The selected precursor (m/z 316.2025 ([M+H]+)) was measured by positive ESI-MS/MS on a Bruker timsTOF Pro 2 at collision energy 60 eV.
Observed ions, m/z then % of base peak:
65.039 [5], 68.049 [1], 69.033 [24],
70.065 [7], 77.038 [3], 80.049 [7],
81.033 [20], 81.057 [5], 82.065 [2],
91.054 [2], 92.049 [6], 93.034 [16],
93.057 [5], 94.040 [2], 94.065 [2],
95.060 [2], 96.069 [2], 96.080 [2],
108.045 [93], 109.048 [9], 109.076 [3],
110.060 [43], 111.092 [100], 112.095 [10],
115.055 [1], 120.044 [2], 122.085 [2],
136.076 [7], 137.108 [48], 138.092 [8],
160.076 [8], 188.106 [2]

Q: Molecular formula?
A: C18H25N3O2
Q: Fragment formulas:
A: 137.108 C8H13N2+; 111.092 C6H11N2+; 108.045 C6H6NO+
Q: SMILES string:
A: CCOc1ccc(NC(=O)CC(C)n2nc(C)c(C)c2C)cc1
